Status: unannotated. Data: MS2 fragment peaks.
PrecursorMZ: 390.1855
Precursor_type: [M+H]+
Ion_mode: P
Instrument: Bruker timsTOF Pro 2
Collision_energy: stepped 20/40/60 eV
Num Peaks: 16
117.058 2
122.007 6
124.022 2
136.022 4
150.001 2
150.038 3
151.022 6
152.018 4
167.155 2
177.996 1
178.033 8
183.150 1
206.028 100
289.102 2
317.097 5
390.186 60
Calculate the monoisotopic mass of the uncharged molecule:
389.1773
Identify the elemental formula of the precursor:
C20H28N3O3S+
What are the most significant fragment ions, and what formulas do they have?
206.028 C10H8NO2S+; 178.033 C9H8NOS+; 151.022 C8H7OS+
What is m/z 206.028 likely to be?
C10H8NO2S+
Loss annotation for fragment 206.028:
C10H20N2O
Assigned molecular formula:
C20H27N3O3S
Degree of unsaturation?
9
Which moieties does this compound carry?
amide; lactam; thioether; benzene ring; piperidine
Which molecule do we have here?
N-methyl-1-(4-oxo-2,3,4,5-tetrahydro-1,5-benzothiazepine-7-carbonyl)-N-(propan-2-yl)piperidine-4-carboxamide
Output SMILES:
CC(C)N(C)C(=O)C1CCN(C(=O)c2ccc3c(c2)NC(=O)CCS3)CC1
